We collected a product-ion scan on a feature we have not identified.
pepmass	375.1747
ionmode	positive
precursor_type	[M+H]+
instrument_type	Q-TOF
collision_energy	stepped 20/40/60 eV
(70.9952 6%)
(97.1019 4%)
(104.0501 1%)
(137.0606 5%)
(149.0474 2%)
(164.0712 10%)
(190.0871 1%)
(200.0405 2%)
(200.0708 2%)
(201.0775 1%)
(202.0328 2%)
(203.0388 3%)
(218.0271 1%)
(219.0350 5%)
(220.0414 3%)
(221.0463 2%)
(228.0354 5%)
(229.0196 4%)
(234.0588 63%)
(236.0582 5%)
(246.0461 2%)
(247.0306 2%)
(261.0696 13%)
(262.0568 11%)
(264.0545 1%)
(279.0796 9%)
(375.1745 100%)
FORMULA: C20H26N2O3S
SMILES: COc1cccc(-c2nc(CC(=O)NC3CCC(C)CC3)cs2)c1OC
